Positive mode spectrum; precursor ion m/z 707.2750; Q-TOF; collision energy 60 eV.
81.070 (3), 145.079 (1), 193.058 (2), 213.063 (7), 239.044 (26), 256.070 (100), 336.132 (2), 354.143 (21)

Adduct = [2M+H]+
Formula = C17H18F3N3O2
Smiles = FC(F)(F)c1ccn(-c2ccc(C(=O)NC3CCC(O)CC3)cc2)n1
